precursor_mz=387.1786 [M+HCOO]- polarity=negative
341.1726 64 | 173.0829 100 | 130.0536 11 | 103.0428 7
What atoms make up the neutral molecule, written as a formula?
C17H22N6O2
What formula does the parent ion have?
C18H23N6O4-
IHD?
10
Structure, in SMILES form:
C(C)(CN1CCCC1=O)NC(=O)Nc1cccc(-c2n[nH]c(C)n2)c1
Instrument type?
Orbitrap ID-X, MSn scans merged into one pseudo-MS2
CE:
NCE 15/20/40/60 merged
